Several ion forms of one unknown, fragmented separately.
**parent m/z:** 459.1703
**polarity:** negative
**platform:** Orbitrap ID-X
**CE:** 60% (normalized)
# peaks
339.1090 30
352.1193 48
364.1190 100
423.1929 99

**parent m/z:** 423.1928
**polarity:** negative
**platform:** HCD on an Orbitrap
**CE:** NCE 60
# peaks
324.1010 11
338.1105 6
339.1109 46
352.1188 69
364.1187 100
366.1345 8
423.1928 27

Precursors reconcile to 424.2009 from 459.1703 as [M+Cl]-; 424.2001 from 423.1928 as [M-H]-.
Which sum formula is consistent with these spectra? C25H24N6O. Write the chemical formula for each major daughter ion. from the [M+Cl]- precursor, 423.1929 C25H23N6O-, 364.1190 C22H14N5O-, 352.1193 C21H14N5O-. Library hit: meta-Hoechst. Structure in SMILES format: Oc1cccc(-c2nc3ccc(-c4nc5ccc(N6CCN(C)CC6)cc5[nH]4)cc3[nH]2)c1.
